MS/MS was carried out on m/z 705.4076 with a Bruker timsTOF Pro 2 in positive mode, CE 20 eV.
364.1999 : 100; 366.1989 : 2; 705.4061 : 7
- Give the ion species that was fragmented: [2M+Na]+
- Suggest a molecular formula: C20H27N3O2
